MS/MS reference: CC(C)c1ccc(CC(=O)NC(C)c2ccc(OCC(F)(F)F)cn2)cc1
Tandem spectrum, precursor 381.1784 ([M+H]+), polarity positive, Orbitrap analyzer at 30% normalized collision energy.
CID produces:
S > 30 % at m/z 204.0635 [C9H9F3NO+].
M 5–30 % at m/z 221.0902 [C9H12F3N2O+].
W ≤ 5 % at m/z 133.1013 [C10H13+] 136.0758 [C8H10NO+] 178.1231 [C11H16NO+] 381.1797 [C20H24F3N2O2+].
